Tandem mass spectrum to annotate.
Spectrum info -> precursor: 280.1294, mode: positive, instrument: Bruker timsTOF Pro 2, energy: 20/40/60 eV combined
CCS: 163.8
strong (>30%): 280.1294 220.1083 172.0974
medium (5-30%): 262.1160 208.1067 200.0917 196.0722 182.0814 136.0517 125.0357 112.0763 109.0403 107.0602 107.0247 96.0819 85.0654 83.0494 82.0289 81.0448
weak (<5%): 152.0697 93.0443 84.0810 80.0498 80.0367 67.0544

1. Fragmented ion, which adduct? [M+H]+
2. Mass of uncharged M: 279.1219
3. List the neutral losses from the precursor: C2H4O2 (acetic acid) to 220.1083
4. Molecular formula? C13H17N3O4
5. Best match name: 3-{N-[(oxolan-2-yl)methyl]-1-(pyridazin-4-yl)formamido}propanoic acid
6. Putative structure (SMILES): O=C(O)CCN(CC1CCCO1)C(=O)c1ccnnc1
